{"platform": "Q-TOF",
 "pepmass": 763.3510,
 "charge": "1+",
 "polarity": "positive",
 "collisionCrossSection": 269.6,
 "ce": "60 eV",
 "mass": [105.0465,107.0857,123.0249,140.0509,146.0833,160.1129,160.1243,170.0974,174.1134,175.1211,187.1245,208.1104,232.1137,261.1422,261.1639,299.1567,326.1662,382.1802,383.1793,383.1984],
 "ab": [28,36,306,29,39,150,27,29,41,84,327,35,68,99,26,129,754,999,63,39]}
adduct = [2M+H]+
formula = C19H20FN7O
fragments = 232.1137 C14H15FNO+, 107.0857 C8H11+
smiles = O=C(NCC12CCCC1CN(c1ccc3nnnn3n1)C2)c1ccccc1F
